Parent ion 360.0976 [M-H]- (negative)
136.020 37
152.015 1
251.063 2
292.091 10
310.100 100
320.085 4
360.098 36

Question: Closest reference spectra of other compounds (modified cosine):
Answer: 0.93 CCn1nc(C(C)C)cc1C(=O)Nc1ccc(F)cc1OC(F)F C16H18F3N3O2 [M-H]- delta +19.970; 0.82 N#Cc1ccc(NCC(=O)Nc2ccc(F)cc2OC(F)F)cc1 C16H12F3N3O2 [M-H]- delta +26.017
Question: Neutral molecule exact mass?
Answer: 361.1038
Question: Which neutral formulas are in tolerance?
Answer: C13H20FN5O2S2 (+1.7 ppm), C18H14F3N3O2 (+2.9 ppm), C17H22ClF2NOS (-8.3 ppm), C15H23NO5S2 (+8.6 ppm); 100 CHNOPSFCl formulas within 10 ppm
Question: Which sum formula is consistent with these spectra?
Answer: C18H14F3N3O2
Question: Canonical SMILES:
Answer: Cc1nn(-c2ccccc2)cc1C(=O)Nc1ccc(F)cc1OC(F)F
Question: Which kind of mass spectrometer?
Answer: Bruker timsTOF Pro 2
Question: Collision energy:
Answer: 20 eV
Question: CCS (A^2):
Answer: 181.6
